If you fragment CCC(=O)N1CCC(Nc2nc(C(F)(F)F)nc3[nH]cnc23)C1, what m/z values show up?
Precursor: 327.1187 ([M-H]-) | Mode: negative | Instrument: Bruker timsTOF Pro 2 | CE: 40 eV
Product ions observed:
[107.037, 76] / [117.022, 27] / [132.032, 221] / [201.027, 581] / [202.035, 999] / [226.036, 36] / [228.050, 67] / [240.050, 29] / [242.066, 183] / [254.067, 320] / [271.093, 613] / [327.121, 382]
Collision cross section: 174.5
